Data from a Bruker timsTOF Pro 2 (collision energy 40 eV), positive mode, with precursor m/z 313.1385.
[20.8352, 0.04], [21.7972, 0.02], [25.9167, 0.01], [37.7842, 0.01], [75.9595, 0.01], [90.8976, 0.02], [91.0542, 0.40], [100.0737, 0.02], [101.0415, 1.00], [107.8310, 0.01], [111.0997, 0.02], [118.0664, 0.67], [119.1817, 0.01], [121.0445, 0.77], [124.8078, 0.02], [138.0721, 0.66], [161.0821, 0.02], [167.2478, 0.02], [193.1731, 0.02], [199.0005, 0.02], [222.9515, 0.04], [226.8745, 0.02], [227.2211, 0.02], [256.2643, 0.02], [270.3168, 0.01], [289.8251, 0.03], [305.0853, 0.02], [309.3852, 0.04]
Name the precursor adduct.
[M+H]+
So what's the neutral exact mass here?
312.1308
Give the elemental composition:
C15H21FN2O2S
Note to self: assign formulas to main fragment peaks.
138.0721 C8H9FN+, 121.0445 C8H6F+, 101.0415 C5H9S+, 91.0542 C7H7+
Do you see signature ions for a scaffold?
91.0542 = benzyl/tropylium
Annotation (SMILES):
COC(CNC(=O)NCC1(SC)CC1)c1ccc(F)cc1
